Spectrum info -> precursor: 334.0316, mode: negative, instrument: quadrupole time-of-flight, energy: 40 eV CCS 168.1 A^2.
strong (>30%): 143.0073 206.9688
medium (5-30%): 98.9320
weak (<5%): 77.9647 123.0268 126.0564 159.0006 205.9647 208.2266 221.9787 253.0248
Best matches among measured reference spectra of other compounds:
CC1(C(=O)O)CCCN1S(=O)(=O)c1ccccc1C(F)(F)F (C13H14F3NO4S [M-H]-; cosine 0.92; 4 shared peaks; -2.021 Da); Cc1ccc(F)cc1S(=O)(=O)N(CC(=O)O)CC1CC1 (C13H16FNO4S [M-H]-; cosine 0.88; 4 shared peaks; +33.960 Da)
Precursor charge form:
[M-H]-
Determine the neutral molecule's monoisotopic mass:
335.0394
Possible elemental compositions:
C13H15ClFNO4S (-1.7 ppm), C8H9F4N3O7 (+3.6 ppm), C17H7ClFN5 (+4.4 ppm), C9H17Cl2FN3O3P (+6.0 ppm); 98 CHNOPSFCl formulas within 10 ppm
Neutral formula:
C13H15ClFNO4S
MS2 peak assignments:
206.9688 C7H5ClFO2S-; 143.0073 C7H5ClF-
Which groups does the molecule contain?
carboxylic acid; sulfonamide; benzene ring; piperidine; aryl fluoride; aryl chloride
Structure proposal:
c1(Cl)cc(F)c(C)cc1S(=O)(=O)N1CCCCC1C(=O)O
